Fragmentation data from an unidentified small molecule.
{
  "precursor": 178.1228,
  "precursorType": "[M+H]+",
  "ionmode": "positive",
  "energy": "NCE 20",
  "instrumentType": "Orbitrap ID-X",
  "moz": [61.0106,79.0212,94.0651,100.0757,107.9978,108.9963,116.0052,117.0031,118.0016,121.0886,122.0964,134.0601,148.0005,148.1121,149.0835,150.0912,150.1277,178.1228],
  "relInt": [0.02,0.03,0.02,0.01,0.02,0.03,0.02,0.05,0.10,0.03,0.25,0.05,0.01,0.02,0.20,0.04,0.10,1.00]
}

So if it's [M+H]+, the molecule itself is 178.1228 - 1.0073 = 177.1155 Da.
Tolerance 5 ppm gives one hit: C11H15NO, mass error +0.9 ppm, RDBE 5.
Fragment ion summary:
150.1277 C10H16N+, loss of carbon monoxide (CO)
150.0912 C9H12NO+, loss of ethylene (C2H4)
149.0835 C9H11NO+, loss of C2H5
134.0601 C8H8NO+, loss of C3H8
122.0964 C8H12N+, loss of C3H4O
Pieces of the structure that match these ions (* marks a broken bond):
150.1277 *c1ccc(N(CC)CC)cc1
Identified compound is 4-(Diethylamino)benzaldehyde; C11H15NO; c1cc(C=O)ccc1N(CC)CC
Compound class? Benzoyl derivatives
